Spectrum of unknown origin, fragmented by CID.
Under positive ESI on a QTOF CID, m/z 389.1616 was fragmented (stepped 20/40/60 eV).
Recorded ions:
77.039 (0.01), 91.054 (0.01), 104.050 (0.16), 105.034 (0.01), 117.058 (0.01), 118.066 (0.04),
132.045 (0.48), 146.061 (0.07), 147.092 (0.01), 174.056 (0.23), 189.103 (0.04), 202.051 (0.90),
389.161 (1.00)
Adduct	[M+H]+
Formula	C22H20N4O3
Smiles	Cc1ccc(-n2nc(C)cc2NC(=O)c2cccc(N3C(=O)CCC3=O)c2)cc1
